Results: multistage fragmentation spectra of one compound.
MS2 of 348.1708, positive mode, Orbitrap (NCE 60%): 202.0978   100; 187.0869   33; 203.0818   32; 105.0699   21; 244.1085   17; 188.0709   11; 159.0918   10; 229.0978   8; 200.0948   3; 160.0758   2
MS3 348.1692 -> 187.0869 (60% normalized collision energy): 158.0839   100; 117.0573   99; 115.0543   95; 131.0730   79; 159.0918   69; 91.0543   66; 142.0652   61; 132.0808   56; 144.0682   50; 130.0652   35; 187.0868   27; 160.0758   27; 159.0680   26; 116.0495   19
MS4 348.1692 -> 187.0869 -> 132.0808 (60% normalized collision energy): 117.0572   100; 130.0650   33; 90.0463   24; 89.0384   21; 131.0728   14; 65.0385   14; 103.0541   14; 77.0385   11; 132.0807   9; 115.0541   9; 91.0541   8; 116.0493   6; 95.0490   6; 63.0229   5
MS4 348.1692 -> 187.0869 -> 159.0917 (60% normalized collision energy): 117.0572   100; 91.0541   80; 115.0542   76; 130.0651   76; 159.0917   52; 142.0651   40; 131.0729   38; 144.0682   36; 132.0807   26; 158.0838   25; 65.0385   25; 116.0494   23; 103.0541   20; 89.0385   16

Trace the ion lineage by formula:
C21H22N3O2+ -(C10H11NO)-> C11H11N2O+ -(C2HNO)-> C9H10N+
C21H22N3O2+ -(C10H11NO)-> C11H11N2O+ -(CO)-> C10H11N2+
1. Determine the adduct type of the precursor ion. [M+H]+
2. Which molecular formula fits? C21H21N3O2
3. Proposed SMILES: CC(=O)Nc1cc(C(=O)NC(C)c2ccccc2)c2ccc(C)nc2c1
4. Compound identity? 7-ACETAMIDO-2-METHYL-N-(1-PHENYLETHYL)QUINOLINE-5-CARBOXAMIDE
